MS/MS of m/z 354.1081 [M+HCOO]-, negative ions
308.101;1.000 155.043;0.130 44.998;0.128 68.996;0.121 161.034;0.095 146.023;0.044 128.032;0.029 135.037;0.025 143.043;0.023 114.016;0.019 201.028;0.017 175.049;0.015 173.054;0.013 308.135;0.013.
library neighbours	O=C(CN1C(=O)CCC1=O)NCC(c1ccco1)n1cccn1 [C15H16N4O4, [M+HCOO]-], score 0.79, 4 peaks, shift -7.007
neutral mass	309.1089
formula	C15H14F3N3O
fragments	308.101 C15H13F3N3O-; 161.034 C6H4F3N2-; 155.043 C7H5F2N2-; 146.023 C6H3F3N-; 68.996 CF3-
smiles	O=C(CNc1ccc(C(F)(F)F)cn1)NCc1ccccc1
instrument	Orbitrap ID-X
collision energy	merged NCE 15/20/60
